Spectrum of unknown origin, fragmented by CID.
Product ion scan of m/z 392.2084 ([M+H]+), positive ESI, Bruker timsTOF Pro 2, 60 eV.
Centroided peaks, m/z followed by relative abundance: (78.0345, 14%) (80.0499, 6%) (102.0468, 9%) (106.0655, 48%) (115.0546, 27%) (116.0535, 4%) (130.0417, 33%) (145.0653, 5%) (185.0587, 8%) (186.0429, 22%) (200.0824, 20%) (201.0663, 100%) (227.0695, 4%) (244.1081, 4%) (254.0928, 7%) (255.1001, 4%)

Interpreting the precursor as [M+H]+ gives M = 392.2084 - 1.0073, i.e. 391.2011 Da.
10 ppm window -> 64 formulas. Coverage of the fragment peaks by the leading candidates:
C22H25N5O2 +0.8 ppm, 96%
C19H26FN5O3 -2.2 ppm, 94%
C20H30N3O3P -3.5 ppm, 94%
C21H30ClN3O2 -3.9 ppm, 93%
Fragments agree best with C22H25N5O2, which has 13 rings plus double bonds and a +0.8 ppm error.
Assign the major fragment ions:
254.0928 C14H12N3O2+, loss of C8H14N2
201.0663 C11H9N2O2+, loss of C11H17N3
200.0824 C11H10N3O+, loss of C11H16N2O
130.0417 C7H4N3+, loss of C15H22N2O2
106.0655 C7H8N+, loss of C15H18N4O2
80.0499 C5H6N+, loss of C17H20N4O2
78.0345 C5H4N+, loss of C17H22N4O2
Bond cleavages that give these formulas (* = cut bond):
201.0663 *C(=O)c1cc(-c2ccccc2OC)n[nH]1
200.0824 *C(=O)N1CCN(C(*)c2ccccn2)CC1
106.0655 *C(C)c1ccccn1
80.0499 *c1ccccn1
The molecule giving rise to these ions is COc1ccccc1-c1cc(C(=O)N2CCN(C(C)c3ccccn3)CC2)[nH]n1 (C22H25N5O2).
